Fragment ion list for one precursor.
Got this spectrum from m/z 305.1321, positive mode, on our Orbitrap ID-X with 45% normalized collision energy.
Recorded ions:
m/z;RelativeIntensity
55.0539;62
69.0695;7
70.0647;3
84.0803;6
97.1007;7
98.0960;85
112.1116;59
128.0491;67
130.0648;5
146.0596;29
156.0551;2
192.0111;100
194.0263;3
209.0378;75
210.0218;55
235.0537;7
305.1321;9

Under [M+H]+, neutral M equals 305.1321 - 1.0073 = 304.1248 Da.
Candidate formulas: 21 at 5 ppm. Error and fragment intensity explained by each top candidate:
C7H22FN6O2PS +0.5 ppm, 90%
C16H20N2O2S +0.9 ppm, 90%
C9H20N8S2 -1.4 ppm, 72%
Tie-break: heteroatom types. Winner C16H20N2O2S (+0.9 ppm, RDBE 8); runner-up C7H22FN6O2PS needs more element kinds.
Formulas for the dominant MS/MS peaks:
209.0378 C9H9N2O2S+, loss of C7H12
192.0111 C9H6NO2S+, loss of C7H15N
128.0491 C9H6N+, loss of C7H15NO2S
98.0960 C6H12N+, loss of C10H9NO2S
55.0539 C4H7+, loss of C12H14N2O2S
Each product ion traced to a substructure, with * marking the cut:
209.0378 *N(*)S(=O)(=O)c1cccc2cccnc12
192.0111 *S(=O)(=O)c1cccc2cccnc12
128.0491 *c1cccc2cccnc12
The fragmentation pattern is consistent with CC1CCCC(C)N1S(=O)(=O)c1cccc2cccnc12, formula C16H20N2O2S.
Stereoisomers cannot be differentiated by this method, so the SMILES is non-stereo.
